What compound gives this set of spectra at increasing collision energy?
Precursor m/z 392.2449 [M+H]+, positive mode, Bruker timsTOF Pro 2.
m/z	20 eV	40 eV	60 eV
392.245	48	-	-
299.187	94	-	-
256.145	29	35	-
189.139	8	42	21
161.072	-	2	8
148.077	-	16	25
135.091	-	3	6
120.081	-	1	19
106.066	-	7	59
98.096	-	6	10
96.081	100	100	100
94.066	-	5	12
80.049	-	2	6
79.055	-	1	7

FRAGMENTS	299.187 C17H23N4O+; 256.145 C15H18N3O+; 189.139 C12H17N2+; 120.081 C8H10N+; 106.066 C7H8N+; 98.096 C6H12N+; 96.081 C6H10N+; 94.066 C6H8N+
FORMULA	C23H29N5O
SMILES	Cc1cccn2c(=O)cc(CN(C)C3CCN(CCc4ccncc4)CC3)nc12
NAME	9-methyl-2-{[methyl({1-[2-(pyridin-4-yl)ethyl]piperidin-4-yl})amino]methyl}-4H-pyrido[1,2-a]pyrimidin-4-one
